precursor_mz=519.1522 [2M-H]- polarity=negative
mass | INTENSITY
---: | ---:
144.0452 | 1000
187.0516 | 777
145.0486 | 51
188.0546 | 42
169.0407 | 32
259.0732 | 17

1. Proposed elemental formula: C13H12N2O4
2. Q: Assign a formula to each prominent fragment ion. 187.0516 C10H7N2O2-; 169.0407 C10H5N2O-; 144.0452 C9H6NO-
3. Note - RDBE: 9
4. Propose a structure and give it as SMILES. c1cccc2c(=O)[nH]c(C(=O)NCCC(=O)O)cc12
5. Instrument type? Bruker timsTOF Pro 2
6. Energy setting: 60 eV
7. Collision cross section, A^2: 207.9
